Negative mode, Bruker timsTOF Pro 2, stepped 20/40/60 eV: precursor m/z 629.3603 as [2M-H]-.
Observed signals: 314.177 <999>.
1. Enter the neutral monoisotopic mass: 315.1834
2. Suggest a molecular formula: C19H25NO3
3. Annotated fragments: 314.177 C19H24NO3-
4. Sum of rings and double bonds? 8
5. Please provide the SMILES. Cc1ccc2c(c1)C(NC(=O)CC1CCC(C(=O)O)CC1)CC2
